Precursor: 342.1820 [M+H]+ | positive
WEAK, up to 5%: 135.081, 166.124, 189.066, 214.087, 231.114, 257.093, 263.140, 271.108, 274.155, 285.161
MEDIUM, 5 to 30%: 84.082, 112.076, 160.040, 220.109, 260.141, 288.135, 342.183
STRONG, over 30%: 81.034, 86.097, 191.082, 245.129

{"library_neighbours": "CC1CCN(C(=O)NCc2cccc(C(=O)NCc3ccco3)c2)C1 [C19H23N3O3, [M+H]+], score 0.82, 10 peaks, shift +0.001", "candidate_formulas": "C19H23N3O3 (+2.3 ppm), C9H24FN9O2S (-3.1 ppm), C18H28ClNO3 (-3.1 ppm), C11H28ClN7OS (-5.1 ppm), C13H24N7O2P (+5.3 ppm); 41 CHNOPSFCl formulas within 10 ppm", "formula": "C19H23N3O3", "precursor_ion": "C19H24N3O3+", "fragments": "245.129 C14H17N2O2+; 86.097 C5H12N+; 81.034 C5H5O+", "name": "3-({[cyclobutyl(methyl)carbamoyl]amino}methyl)-N-[(furan-2-yl)methyl]benzamide", "smiles": "CN(C(=O)NCc1cccc(C(=O)NCc2ccco2)c1)C1CCC1", "instrument": "Bruker timsTOF Pro 2", "collision_energy": "20 eV", "ccs": "189.4"}
